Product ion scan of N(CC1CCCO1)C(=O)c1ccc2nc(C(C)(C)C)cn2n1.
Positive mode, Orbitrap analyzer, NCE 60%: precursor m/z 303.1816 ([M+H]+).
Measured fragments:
43.0177 / 0.13 "C2H3O+"; 57.0696 / 0.29 "C4H9+"; 67.0539 / 0.33 "C5H7+"; 82.0284 / 0.16 "C4H4NO+"; 82.0648 / 0.18 "C5H8N+";
83.0488 / 0.18 "C5H7O+"; 110.0597 / 0.12 "C6H8NO+"; 120.0553 / 0.36 "C6H6N3+"; 160.0867 / 0.13 "C9H10N3+"; 161.0946 / 0.30 "C9H11N3+";
176.1181 / 1.00 "C10H14N3+"; 303.1824 / 0.11
